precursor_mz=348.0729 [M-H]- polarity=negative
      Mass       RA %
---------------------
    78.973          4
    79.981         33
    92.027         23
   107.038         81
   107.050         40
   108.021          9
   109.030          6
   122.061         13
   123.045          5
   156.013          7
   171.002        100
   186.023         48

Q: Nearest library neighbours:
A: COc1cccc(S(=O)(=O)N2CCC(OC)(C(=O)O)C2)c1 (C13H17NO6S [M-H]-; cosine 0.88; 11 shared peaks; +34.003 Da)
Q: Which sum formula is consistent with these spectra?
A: C14H17F2NO5S
Q: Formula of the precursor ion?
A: C14H16F2NO5S-
Q: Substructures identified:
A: carboxylic acid, methoxy, sulfonamide, benzene ring
Q: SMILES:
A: COc1cc(S(=O)(=O)NCC2C(C)(C)C2(F)F)ccc1C(=O)O
Q: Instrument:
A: Bruker timsTOF Pro 2
Q: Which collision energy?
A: 60 eV
Q: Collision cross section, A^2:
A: 174.2
